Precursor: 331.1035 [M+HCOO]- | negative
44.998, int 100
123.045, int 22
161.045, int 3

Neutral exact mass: 286.1053. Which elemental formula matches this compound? C13H18O7. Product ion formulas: 123.045 C7H7O2-; 44.998 CHO2-. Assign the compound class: Carbohydrates and carbohydrate conjugates. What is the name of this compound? Gastrodin. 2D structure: OCc1ccc(OC2OC(CO)C(O)C(O)C2O)cc1. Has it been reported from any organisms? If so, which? Gastrodia elata, Gymnadenia conopsea, Anoectochilus formosanus and others. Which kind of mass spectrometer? Orbitrap ID-X. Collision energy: 20% (normalized).
